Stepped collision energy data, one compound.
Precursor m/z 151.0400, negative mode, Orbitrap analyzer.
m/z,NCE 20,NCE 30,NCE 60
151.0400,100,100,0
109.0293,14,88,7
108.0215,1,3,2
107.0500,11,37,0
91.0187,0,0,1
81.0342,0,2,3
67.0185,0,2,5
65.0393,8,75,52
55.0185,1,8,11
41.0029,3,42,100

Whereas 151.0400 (C8H7O3-) is the most intense fragment under gentle conditions, 41.0029 (C2HO-) prevails under harsh ones.
adduct: [M-H]-
formula: C8H8O3
class: Carbonyl compounds
smiles: CC(=O)c1cc(O)cc(O)c1
name: 3',5'-Dihydroxyacetophenone
